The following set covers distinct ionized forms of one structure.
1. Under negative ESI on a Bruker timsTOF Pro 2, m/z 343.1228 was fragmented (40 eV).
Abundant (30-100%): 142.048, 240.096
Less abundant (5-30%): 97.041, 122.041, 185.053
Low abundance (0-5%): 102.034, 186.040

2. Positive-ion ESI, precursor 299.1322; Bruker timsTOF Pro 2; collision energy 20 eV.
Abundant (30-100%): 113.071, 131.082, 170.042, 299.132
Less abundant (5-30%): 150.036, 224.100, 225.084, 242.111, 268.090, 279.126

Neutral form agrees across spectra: 298.1246 from 343.1228 as [M+HCOO]-, 298.1249 from 299.1322 as [M+H]+.
{"formula": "C13H16F2N4O2", "fragments": "from the [M+H]+ precursor, 279.126 C13H16FN4O2+, 242.111 C11H14F2N3O+, 225.084 C11H11F2N2O+, 170.042 C8H6F2NO+, 113.071 C5H9N2O+", "smiles": "CNC(=O)NC1CN(C(=O)c2ccc(C(C)(F)F)nc2)C1", "name": "1-{1-[6-(1,1-difluoroethyl)pyridine-3-carbonyl]azetidin-3-yl}-3-methylurea"}
